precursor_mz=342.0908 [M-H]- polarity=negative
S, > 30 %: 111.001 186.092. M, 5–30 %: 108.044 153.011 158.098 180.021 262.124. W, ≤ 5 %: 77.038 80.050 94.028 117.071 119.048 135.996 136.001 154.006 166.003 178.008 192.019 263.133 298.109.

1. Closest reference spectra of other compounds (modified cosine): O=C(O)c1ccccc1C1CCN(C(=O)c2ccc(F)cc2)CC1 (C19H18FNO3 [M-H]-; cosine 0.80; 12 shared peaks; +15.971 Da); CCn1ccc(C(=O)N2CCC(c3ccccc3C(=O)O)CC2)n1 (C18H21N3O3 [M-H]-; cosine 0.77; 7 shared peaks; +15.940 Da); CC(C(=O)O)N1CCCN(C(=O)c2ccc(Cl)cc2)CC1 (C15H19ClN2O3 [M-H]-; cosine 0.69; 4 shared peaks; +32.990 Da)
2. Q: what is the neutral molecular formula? C19H18ClNO3
3. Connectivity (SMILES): O=C(O)c1ccccc1C1CCN(C(=O)c2ccc(Cl)cc2)CC1
4. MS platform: Bruker timsTOF Pro 2
5. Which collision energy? 40 eV
6. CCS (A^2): 186.9
